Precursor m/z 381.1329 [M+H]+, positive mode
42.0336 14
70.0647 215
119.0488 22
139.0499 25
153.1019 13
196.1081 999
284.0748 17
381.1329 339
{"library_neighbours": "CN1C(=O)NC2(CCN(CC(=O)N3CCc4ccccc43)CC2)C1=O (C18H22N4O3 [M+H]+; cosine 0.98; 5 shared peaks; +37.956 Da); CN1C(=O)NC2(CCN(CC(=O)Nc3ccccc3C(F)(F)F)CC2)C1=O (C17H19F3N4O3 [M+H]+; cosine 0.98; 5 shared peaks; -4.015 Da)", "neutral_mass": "380.1251", "formula": "C17H21ClN4O4", "precursor_ion": "C17H22ClN4O4+", "fragments": "196.1081 C9H14N3O2+, 70.0647 C4H8N+", "smiles": "COc1ccc(Cl)cc1NC(=O)CN1CCC2(CC1)NC(=O)N(C)C2=O", "instrument": "Orbitrap ID-X", "collision_energy": "stepped or merged NCE 20/30/60"}
